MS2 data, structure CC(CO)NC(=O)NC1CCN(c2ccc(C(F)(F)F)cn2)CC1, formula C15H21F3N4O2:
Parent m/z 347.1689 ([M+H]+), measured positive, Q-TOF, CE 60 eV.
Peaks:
MZ intensity
229.096 6
227.079 3
213.064 3
201.064 32
200.056 3
187.048 4
181.058 3
175.048 100
173.033 4
163.048 3
148.037 7
146.022 43
132.068 3
131.061 3
128.030 3
126.016 4
CCS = 179.3
